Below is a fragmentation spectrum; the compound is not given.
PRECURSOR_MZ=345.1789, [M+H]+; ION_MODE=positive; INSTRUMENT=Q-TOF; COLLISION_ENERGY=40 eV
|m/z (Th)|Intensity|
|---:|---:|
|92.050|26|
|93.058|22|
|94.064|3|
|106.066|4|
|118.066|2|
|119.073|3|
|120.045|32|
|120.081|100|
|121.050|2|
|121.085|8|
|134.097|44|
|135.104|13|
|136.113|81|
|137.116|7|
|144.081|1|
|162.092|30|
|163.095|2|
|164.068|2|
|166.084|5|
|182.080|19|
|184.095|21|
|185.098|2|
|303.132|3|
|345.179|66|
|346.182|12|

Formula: C17H23F3N2O2
Smiles: CC(C)C(C(=O)N1CCC(CO)(C(F)(F)F)CC1)c1cccnc1
